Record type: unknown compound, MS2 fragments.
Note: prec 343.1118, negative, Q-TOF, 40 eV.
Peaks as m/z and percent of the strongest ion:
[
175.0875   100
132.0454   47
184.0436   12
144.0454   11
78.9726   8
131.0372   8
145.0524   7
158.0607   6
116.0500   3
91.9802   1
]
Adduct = [M-H]-
Neutral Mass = 344.1195
Precursor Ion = C18H19N2O3S-
Formula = C18H20N2O3S
Rdbe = 10
Smiles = Cc1cccc(CS(=O)(=O)NCCN2C(=O)Cc3ccccc32)c1
Name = 1-(3-methylphenyl)-N-[2-(2-oxo-2,3-dihydro-1H-indol-1-yl)ethyl]methanesulfonamide
